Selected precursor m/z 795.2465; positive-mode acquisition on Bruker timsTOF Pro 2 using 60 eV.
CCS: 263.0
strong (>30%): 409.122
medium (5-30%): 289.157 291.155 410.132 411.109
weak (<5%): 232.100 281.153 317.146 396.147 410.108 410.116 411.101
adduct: [2M+Na]+
formula: C20H22N2O4S
precursor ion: C40H44N4NaO8S2+
smiles: O=C1NCCc2ccc(S(=O)(=O)NCc3ccccc3OCC3CC3)cc21
